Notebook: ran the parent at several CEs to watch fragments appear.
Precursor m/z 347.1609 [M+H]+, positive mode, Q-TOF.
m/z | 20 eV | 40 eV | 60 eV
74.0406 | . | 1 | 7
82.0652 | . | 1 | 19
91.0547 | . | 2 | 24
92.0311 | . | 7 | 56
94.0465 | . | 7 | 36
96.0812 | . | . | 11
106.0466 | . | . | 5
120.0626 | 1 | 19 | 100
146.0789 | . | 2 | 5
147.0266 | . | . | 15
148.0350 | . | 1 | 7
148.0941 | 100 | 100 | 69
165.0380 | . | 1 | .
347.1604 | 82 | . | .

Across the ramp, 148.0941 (C7H12F2N+) is the base peak at the low end and 120.0626 (C5H8F2N+) at the high end.
{"formula": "C16H24F2N2O2S", "name": "N-[1-(2,2-difluoroethyl)piperidin-4-yl]-2-(propan-2-yl)benzene-1-sulfonamide", "smiles": "CC(C)c1ccccc1S(=O)(=O)NC1CCN(CC(F)F)CC1"}
